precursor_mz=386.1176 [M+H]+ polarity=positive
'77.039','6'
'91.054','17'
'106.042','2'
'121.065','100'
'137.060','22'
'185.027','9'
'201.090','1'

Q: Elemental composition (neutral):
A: C19H19N3O4S
Q: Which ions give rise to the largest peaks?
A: 185.027 C8H9O3S+, 121.065 C8H9O+, 91.054 C7H7+, 77.039 C6H5+
Q: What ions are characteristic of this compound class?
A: 91.054 = benzyl/tropylium; 77.039 = phenyl
Q: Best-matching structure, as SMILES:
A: COc1ccc(S(=O)(=O)Nc2nnc(-c3ccc4c(c3)CCC4)o2)c(C)c1
Q: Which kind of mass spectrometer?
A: Bruker timsTOF Pro 2
Q: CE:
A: 40 eV
Q: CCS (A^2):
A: 196.4
